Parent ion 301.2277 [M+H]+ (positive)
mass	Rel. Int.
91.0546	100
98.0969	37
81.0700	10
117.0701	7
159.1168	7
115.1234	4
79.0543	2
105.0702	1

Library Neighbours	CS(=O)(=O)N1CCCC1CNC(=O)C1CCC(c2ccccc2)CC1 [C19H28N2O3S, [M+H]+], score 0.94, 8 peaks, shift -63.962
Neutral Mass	300.2202
Candidate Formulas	C19H28N2O (+0.9 ppm), C9H26F2N8O (+2.2 ppm), C14H28F4N2 (+5.2 ppm), C18H33ClO (-5.2 ppm), C12H25FN8 (+6.0 ppm); 7 CHNOPSFCl formulas within 10 ppm
Formula	C19H28N2O
Diagnostic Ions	91.0546 = benzyl/tropylium
Groups	amide; primary amine; benzene ring; piperidine
Smiles	CC1CC(N)CCN1C(=O)C1CCC(c2ccccc2)CC1
Instrument	Bruker timsTOF Pro 2
Collision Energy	40 eV
Ccs	180.8
